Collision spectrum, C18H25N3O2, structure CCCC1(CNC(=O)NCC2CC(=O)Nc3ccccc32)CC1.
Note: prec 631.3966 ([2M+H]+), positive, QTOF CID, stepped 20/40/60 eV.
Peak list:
strong (>30%): 114.1281 [C7H16N+] 160.0761 [C10H10NO+] 177.1024 [C10H13N2O+] 203.0821 [C11H11N2O2+] 316.2026 [C18H26N3O2+]
medium (5-30%): 118.0656 [C8H8N+] 220.1087 [C11H14N3O2+]
weak (<5%): 97.1014 [C7H13+]
Ion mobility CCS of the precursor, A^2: 248.8
